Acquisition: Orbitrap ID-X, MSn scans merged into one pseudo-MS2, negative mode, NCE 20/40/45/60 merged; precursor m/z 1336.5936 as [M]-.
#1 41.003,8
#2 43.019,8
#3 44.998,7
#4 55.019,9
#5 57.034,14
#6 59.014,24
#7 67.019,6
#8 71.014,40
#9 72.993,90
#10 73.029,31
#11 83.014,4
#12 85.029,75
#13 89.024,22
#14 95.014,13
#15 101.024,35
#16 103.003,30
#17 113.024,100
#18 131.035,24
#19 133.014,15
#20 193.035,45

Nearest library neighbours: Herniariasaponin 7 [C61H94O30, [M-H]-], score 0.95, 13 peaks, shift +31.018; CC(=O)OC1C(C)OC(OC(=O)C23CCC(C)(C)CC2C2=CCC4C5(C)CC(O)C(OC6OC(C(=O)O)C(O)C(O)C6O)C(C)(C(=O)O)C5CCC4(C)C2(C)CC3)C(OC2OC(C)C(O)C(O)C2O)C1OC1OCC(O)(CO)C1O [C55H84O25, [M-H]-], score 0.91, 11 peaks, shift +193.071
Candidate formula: C62H96O31
Diagnostic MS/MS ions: 113.024 = hexuronic-acid or hexose ring fragment; 59.014 = acetate or sugar cross-ring ion
State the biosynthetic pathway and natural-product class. Terpenoids / Triterpenoids
Groups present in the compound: carboxylic acid; ester; alcohol; glycoside
Structure, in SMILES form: CC(=O)OC1C(C)OC(OC(=O)C23CCC(C)(C)CC2C2=CCC4C5(C)CC(O)C(OC6OC(C(=O)O)C(O)C(O)C6O)C(C)(C(=O)O)C5CCC4(C)C2(C)CC3)C(OC2OC(C)C(O)C(OC3OC(CO)C(O)C(O)C3O)C2O)C1OC1OC(CO)C(O)C(O)C1O
So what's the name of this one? Herniariasaponin 3
Known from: Herniaria glabra
